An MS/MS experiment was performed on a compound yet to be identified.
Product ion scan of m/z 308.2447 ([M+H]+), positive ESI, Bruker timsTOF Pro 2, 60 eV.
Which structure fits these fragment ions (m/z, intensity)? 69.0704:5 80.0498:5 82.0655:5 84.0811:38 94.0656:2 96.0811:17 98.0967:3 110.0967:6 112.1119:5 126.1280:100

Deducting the [M+H]+ adduct from the precursor gives 308.2447 - 1.0073 = 307.2374 Da.
With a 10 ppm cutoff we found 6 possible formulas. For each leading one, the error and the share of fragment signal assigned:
C16H29N5O +0.7 ppm, 100%
C13H30FN5O2 -3.0 ppm, 81%
C14H34N3O2P -4.7 ppm, 81%
The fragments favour C16H29N5O (+0.7 ppm; RDBE 5).
My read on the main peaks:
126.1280 C8H16N+, loss of C8H14N4O
110.0967 C7H12N+, loss of C9H18N4O
96.0811 C6H10N+, loss of C10H20N4O
84.0811 C5H10N+, loss of C11H20N4O; tetrahydropyridinium (piperidine type)
82.0655 C5H8N+, loss of C11H22N4O
Proposed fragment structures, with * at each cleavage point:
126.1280 *CCN1CCC(C)CC1
110.0967 *CN1CCC(C)CC1
96.0811 *N1CCC(C)CC1
Everything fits CC1CCN(CCN2CCCC(n3cc(CO)nn3)C2)CC1, a C16H29N5O molecule.
